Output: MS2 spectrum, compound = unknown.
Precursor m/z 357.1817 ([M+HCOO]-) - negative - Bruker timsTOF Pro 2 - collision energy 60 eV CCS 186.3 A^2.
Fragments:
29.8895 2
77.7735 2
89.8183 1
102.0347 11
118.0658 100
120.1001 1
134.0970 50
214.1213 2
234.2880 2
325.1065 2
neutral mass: 312.1838
formula: C19H24N2O2
smiles: COc1ccc(CCNC(=O)C(c2ccncc2)C(C)C)cc1
